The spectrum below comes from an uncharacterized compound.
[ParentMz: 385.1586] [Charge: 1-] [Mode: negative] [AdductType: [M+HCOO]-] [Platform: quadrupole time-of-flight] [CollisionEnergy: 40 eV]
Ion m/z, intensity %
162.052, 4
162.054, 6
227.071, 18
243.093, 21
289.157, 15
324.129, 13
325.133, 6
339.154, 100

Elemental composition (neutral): C17H22F2N2O3. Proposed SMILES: CC(NC(=O)CN1CCCCCC1=O)c1cccc(OC(F)F)c1.
